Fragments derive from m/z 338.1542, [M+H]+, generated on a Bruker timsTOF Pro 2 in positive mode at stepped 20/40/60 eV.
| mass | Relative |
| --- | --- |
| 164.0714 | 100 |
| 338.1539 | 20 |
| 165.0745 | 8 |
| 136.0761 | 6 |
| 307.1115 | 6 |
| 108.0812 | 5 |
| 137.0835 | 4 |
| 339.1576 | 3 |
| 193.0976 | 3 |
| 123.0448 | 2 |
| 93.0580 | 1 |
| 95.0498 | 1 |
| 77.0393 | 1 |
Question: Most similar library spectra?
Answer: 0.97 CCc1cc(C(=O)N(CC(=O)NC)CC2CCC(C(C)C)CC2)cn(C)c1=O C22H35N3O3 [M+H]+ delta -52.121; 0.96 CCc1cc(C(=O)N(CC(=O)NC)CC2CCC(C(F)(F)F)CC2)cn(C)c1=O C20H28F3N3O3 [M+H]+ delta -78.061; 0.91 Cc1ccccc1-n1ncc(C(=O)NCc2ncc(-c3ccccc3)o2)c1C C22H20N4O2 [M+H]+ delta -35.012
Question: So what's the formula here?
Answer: C16H23N3O3S
Question: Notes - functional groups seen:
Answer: amide; thioether; pyridine
Question: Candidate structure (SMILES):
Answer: CCc1cc(C(=O)N(CC(=O)NC)CC2CSC2)cn(C)c1=O
Question: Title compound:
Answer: 2-[1-(5-ethyl-1-methyl-6-oxo-1,6-dihydropyridin-3-yl)-N-[(thietan-3-yl)methyl]formamido]-N-methylacetamide
